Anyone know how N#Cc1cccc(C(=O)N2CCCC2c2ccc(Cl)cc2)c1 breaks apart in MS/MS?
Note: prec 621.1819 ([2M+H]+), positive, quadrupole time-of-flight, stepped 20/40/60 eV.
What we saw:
125.0162 <3%>, 129.0693 <5%>, 130.0290 <56%>, 130.0781 <7%>, 147.0565 <6%>, 159.0554 <5%>, 165.0474 <34%>, 199.0879 <8%>, 311.0948 <100%>
Ion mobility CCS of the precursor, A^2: 235.3
